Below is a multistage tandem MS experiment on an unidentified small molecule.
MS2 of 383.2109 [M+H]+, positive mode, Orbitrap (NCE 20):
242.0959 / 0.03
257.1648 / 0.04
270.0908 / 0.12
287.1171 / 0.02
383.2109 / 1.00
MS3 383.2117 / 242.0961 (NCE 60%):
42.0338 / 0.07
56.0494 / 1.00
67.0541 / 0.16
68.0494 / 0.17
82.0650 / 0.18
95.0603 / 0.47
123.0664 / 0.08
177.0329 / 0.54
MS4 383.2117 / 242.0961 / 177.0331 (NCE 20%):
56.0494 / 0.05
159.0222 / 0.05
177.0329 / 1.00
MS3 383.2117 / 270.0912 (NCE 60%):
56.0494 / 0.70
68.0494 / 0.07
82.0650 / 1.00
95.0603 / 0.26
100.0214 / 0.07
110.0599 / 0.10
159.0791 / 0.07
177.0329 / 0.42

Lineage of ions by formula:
C18H31N4O3S+, minus C7H15N gives C11H16N3O3S+
Neutral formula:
C18H30N4O3S
Annotation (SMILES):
CCn1cnc(S(=O)(=O)N2CCC(C(=O)NC3CCCCCC3)CC2)c1
So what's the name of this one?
N-cycloheptyl-1-[(1-ethyl-1H-imidazol-4-yl)sulfonyl]piperidine-4-carboxamide
